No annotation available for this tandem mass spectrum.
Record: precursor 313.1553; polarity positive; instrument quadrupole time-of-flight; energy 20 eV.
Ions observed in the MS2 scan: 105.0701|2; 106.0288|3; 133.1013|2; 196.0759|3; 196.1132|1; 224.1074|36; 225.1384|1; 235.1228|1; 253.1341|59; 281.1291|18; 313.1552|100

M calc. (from [M+H]+): 313.1553 - 1.0073 = 312.1480 Da
The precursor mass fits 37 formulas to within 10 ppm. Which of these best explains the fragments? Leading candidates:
C10H22ClFN6O2 +1.1 ppm, 90%
C9H22FN6O3P +1.7 ppm, 91%
C18H20N2O3 +2.0 ppm, 97%
C8H18F2N8O3 +3.3 ppm, 96%
C11H17FN8O2 +7.0 ppm, 86%
Tied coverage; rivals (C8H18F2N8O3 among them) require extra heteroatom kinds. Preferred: C18H20N2O3, +2.0 ppm, RDBE 10.
Annotated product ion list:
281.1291 C17H17N2O2+, loss of methanol (CH4O)
253.1341 C16H17N2O+, loss of C2H4O2
224.1074 C15H14NO+, loss of C3H7NO2
Assigned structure COC(=O)c1cc(C(=O)NCC(C)c2cccc(C)c2)ccn1; molecular formula C18H20N2O3.
